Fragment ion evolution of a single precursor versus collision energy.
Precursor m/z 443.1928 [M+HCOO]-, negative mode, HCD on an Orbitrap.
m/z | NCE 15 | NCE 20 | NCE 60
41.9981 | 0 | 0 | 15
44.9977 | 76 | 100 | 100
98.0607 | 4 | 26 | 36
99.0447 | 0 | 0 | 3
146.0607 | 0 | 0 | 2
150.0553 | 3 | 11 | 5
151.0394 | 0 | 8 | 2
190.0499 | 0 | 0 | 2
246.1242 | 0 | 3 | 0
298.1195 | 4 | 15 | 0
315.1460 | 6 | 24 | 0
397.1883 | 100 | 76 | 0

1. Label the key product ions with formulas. 397.1883 C21H25N4O4-, 315.1460 C16H19N4O3-, 298.1195 C16H16N3O3-, 150.0553 C8H8NO2-, 98.0607 C5H8NO-, 41.9981 CNO-
2. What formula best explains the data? C21H26N4O4
3. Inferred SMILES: COc1cccc(C(=O)NCC(=O)N2CCCCC2c2nnc(C3CCC3)o2)c1
